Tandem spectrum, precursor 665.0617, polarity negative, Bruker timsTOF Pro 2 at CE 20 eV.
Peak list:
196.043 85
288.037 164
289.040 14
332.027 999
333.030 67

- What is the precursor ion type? [2M-H]-
- what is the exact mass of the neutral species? 333.0341
- Which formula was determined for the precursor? C24H29N2O12S4-
- Assign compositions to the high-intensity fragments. 332.027 C12H14NO6S2-, 288.037 C11H14NO4S2-, 196.043 C9H10NO2S-
- m/z 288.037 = C11H14NO4S2-
- Molecular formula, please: C12H15NO6S2
- Rings/DBs: 6
- Present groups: carboxylic acid; amide; sulfone; methoxy; thiophene
- Enter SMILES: COCc1csc(C(=O)N2CCS(=O)(=O)CC2C(=O)O)c1
